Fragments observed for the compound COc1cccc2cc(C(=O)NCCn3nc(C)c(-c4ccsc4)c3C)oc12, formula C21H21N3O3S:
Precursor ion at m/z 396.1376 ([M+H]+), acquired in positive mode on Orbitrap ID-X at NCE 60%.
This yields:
strong [>30%]:
175.039,218.081
medium [5-30%]:
119.049,203.058
weak [<5%]:
117.033,177.048,179.064
